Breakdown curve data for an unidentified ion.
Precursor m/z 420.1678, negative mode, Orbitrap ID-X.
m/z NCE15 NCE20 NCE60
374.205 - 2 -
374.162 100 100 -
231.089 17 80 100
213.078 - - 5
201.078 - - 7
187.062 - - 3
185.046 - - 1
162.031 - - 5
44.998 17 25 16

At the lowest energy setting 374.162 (C21H20N5O2-) is the base peak; at the highest, 231.089 (C11H11N4O2-) is.
1. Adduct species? [M+HCOO]-
2. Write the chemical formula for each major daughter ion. 374.162 C21H20N5O2-, 231.089 C11H11N4O2-
3. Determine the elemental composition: C21H21N5O2
4. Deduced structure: O=c1c2cnc(N3CCOCC3)nc2ccn1CCc1c[nH]c2ccccc12
